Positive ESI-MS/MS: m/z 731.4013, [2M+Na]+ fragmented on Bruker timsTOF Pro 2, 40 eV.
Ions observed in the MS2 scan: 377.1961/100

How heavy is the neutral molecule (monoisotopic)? 354.2056. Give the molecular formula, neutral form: C20H26N4O2.
